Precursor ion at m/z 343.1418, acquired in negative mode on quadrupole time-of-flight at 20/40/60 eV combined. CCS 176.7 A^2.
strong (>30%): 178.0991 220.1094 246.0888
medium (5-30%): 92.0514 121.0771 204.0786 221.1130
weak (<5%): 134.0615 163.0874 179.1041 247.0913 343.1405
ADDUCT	[M-H]-
NEUTRAL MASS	344.1485
PRECURSOR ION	C17H19N4O4-
FRAGMENTS	246.0888 C12H12N3O3-, 220.1094 C11H14N3O2-, 204.0786 C10H10N3O2-, 178.0991 C9H12N3O-, 121.0771 C7H9N2-
FORMULA	C17H20N4O4
RDBE	10
GROUPS	amide, urea, benzene ring, furan
SMILES	CC(=O)Nc1cccc(CNC(=O)CNC(=O)NCc2ccco2)c1
